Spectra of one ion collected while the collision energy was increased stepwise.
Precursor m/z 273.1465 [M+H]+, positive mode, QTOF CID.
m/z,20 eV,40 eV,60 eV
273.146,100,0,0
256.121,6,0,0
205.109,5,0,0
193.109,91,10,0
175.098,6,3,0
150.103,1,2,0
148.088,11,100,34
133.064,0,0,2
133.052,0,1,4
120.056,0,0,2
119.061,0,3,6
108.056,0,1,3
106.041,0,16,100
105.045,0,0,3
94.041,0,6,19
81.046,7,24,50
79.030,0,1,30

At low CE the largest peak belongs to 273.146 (C13H17N6O+); by high CE, 106.041 (C5H4N3+) is largest.
{"fragments": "193.109 C9H13N4O+; 148.088 C8H10N3+; 106.041 C5H4N3+; 94.041 C4H4N3+; 81.046 C4H5N2+; 79.030 C4H3N2+", "formula": "C13H16N6O", "name": "N-[(1H-imidazol-2-yl)methyl]-2-(pyrrolidin-1-yl)pyrimidine-4-carboxamide", "smiles": "[nH]1ccnc1CNC(=O)c1ccnc(N2CCCC2)n1"}
